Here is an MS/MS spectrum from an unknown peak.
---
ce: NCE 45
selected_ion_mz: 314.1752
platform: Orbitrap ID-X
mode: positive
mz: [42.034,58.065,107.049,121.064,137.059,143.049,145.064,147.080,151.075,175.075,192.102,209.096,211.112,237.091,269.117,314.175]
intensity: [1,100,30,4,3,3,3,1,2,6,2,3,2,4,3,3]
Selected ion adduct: [M]+. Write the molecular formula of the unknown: C19H24NO3+. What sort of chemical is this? Isoquinolines and derivatives. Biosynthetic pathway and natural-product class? Alkaloids > Tyrosine alkaloids. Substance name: Magnocurarine. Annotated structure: COc1cc2c(cc1O)C(Cc1ccc(O)cc1)[N+](C)(C)CC2.
